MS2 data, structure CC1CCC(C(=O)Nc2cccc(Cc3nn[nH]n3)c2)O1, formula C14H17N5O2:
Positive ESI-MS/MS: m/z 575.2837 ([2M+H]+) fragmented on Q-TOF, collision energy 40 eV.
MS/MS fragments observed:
strong (>30%): 288.1467 218.1186 190.1236 176.0939 85.0657
medium (5-30%): 260.1400 108.0813
weak (<5%): 148.0775 106.0663 67.0552
